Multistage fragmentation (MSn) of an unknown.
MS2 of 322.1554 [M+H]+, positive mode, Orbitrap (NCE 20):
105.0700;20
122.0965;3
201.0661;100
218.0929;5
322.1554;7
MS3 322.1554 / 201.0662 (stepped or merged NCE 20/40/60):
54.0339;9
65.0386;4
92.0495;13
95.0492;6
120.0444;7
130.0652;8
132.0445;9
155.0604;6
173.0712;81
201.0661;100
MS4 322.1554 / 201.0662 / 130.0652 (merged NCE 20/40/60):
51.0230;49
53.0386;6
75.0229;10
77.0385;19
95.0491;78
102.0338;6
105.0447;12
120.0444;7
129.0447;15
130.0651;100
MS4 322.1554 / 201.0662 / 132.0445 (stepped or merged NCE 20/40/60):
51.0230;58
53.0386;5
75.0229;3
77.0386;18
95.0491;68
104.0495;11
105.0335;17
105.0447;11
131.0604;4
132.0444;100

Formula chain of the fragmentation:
C19H20N3O2+, minus C8H11N gives C11H9N2O2+, minus C2HNO2 gives C9H8N+
C19H20N3O2+, minus C8H11N gives C11H9N2O2+, minus C3H3NO gives C8H6NO+
1. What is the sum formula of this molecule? C19H19N3O2
2. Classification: Benzodiazines
3. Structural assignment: CC(NC(=O)CCc1nc2ccccc2c(=O)[nH]1)c1ccccc1
